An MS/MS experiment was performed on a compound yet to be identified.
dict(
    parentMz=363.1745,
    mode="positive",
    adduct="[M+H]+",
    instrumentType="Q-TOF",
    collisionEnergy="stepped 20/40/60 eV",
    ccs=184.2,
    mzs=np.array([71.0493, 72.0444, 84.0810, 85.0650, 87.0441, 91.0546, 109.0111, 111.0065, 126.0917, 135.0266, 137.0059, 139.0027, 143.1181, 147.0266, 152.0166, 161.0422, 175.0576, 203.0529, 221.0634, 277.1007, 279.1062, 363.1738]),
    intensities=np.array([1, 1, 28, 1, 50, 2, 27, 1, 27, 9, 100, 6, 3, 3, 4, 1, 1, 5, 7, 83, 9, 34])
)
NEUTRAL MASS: 362.1664
PRECURSOR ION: C19H27N2O3S+
FRAGMENTS: 277.1007 C14H17N2O2S+, 137.0059 C7H5OS+, 84.0810 C5H10N+
DIAGNOSTIC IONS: 84.0810 = tetrahydropyridinium (piperidine type)
FORMULA: C19H26N2O3S
RDBE: 8
GROUPS: amide; thioether; benzene ring; piperidine
SMILES: CC(=O)N1CCC(NC(=O)c2ccccc2SCC2CCCO2)CC1
